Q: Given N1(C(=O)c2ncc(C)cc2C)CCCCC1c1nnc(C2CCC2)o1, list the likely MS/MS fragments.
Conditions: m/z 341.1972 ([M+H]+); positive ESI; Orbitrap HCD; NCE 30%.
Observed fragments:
strong (>30%): 152.071 217.134 [C13H17N2O+]
medium (5-30%): 124.076 204.113 [C11H14N3O+]
